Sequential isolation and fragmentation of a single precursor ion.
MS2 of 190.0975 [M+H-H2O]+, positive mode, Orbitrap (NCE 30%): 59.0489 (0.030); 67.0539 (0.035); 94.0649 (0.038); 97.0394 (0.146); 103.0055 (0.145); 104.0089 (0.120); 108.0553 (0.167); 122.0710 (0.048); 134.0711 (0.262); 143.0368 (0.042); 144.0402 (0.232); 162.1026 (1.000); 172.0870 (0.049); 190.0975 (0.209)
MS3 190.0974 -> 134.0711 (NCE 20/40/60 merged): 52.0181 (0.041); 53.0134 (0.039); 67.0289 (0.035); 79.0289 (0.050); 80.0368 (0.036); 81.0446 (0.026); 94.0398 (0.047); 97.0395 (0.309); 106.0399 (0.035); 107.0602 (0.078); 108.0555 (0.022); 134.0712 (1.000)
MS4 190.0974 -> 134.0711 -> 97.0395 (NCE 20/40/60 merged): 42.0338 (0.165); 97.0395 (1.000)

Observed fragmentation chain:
C10H12N3O+ -(C3H4O)-> C7H8N3+
Q: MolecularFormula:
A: C10H13N3O2
Q: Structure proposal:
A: O=C(O)C1CCCN(c2ncccn2)C1
